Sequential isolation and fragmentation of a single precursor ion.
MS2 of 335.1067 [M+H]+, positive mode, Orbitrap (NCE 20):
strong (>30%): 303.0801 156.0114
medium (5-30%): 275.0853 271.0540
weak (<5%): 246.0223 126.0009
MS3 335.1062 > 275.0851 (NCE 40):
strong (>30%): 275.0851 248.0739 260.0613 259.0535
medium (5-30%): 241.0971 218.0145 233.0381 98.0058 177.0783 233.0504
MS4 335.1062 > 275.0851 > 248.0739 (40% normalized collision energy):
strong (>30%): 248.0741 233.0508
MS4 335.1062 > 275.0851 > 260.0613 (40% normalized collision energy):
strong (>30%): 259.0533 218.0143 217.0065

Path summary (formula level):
C16H19N2O4S+ -(C2H4O2)-> C14H15N2O2S+ -(CHN)-> C13H14NO2S+
C16H19N2O4S+ -(C2H4O2)-> C14H15N2O2S+ -(CH3)-> C13H12N2O2S+
1. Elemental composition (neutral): C16H18N2O4S
2. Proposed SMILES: COCc1ncsc1C(=O)N1CC(C)Oc2ccc(OC)cc21
